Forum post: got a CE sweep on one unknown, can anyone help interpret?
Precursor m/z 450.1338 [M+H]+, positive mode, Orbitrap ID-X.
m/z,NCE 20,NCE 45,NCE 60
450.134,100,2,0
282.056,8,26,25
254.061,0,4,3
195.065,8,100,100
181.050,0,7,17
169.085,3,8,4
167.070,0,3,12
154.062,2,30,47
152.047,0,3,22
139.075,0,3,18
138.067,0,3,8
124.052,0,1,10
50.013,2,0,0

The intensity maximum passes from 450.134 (C25H21FNO6+) at low energy to 195.065 (C10H11O4+) at high energy.
1. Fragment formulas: 282.056 C16H9FNO3+, 195.065 C10H11O4+, 181.050 C9H9O4+, 167.070 C9H11O3+, 154.062 C8H10O3+, 152.047 C8H8O3+, 139.075 C8H11O2+, 124.052 C7H8O2+
2. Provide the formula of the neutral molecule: C25H20FNO6
3. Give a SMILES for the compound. COc1cc(C(=O)Nc2ccc3oc(-c4ccccc4F)cc(=O)c3c2)cc(OC)c1OC
